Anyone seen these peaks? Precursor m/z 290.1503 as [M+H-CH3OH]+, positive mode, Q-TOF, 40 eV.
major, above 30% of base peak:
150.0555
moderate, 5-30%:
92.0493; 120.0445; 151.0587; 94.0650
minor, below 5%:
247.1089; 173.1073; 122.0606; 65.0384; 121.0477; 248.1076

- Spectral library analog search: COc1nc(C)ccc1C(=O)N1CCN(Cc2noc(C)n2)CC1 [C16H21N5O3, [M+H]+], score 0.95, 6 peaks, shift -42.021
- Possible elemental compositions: C16H23N3O4 (+1.2 ppm), C14H25F2N3OS (+1.9 ppm), C17H24FN3S (+5.4 ppm), C13H27N3O4S (-9.3 ppm); 25 CHNOPSFCl formulas within 10 ppm
- MolecularFormula: C16H23N3O4
- Name: 1-(2-methoxy-6-methylpyridine-3-carbonyl)-2-(methoxymethyl)-N-methylpyrrolidine-2-carboxamide
- Putative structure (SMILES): C1CCC(COC)(C(=O)NC)N1C(=O)c1ccc(C)nc1OC
